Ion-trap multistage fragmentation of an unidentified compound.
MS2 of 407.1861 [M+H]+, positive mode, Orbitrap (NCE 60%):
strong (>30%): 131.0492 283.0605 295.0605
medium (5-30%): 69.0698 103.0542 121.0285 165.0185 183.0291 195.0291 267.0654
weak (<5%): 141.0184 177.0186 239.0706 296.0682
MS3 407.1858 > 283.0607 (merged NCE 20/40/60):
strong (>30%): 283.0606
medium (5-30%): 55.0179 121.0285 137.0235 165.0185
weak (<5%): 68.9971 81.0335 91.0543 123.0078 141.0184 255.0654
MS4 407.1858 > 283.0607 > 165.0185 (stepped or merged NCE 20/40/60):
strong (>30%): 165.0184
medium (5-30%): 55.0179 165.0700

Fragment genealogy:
C25H27O5+ -(C9H16)-> C16H11O5+
Formula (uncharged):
C25H26O5
What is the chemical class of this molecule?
Isoflav-2-enes
Biosynthetic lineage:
Shikimates and Phenylpropanoids > Isoflavonoids > Isoflavones
State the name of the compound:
isolupalbigenin
Which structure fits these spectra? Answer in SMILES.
CC(C)=CCc1cc(-c2coc3c(CC=C(C)C)c(O)cc(O)c3c2=O)ccc1O
Where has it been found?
Lupinus luteus, Ulex parviflorus, among others
